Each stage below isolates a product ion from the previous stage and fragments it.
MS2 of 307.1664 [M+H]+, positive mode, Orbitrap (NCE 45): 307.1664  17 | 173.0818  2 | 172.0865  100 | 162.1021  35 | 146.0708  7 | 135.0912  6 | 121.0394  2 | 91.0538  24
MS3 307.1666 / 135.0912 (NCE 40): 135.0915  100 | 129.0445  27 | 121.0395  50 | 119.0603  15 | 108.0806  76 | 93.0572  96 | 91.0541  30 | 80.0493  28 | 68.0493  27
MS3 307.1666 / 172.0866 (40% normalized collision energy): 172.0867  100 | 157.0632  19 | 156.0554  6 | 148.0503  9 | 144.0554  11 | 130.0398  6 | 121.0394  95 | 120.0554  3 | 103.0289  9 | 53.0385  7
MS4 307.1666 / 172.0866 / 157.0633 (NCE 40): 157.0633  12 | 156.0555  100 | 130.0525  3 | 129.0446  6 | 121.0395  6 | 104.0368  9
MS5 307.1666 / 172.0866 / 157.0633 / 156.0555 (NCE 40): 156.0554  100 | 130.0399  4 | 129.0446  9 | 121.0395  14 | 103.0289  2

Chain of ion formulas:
C17H19N6+, minus C9H8N4 gives C8H11N2+
C17H19N6+, minus C7H9N3 gives C10H10N3+, minus CH3 gives C9H7N3+, minus H gives C9H6N3+
What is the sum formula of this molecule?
C17H18N6
Which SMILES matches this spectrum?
c1c(C2CC2)ncnc1N1CCN(c2cc(C#N)ccn2)CC1
